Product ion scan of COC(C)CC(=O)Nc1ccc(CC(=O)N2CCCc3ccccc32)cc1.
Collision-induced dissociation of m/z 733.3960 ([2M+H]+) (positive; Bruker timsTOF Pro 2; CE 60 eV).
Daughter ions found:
106.0642; 55,
134.0969; 182,
174.0911; 44,
267.1500; 999,
291.1487; 21,
293.1273; 107
Collision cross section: 276.2
